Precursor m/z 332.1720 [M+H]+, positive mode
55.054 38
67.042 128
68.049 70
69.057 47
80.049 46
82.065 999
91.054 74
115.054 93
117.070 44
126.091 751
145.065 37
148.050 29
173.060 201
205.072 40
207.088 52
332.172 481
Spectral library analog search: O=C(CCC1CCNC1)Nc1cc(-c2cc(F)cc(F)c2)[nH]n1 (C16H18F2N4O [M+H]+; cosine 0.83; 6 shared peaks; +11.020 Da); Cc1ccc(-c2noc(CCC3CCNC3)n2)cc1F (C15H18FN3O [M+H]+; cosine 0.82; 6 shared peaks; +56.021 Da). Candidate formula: C16H21N5O3. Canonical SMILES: c12ncc(NC(=O)CCC3CCNC3)cc1c(=O)n(C)c(=O)n2C. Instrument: Orbitrap ID-X, MSn scans merged into one pseudo-MS2. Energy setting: merged NCE 20/30/40/60.
